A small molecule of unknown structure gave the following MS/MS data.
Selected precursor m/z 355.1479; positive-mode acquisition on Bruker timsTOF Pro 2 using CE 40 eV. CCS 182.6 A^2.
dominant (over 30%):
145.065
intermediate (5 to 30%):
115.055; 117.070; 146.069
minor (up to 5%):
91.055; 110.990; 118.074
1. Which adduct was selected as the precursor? [M+H]+
2. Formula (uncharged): C20H22N2O2S
3. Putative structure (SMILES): O=C(c1ccc2c(c1)CCC2)N1CCCN(C(=O)c2cccs2)CC1
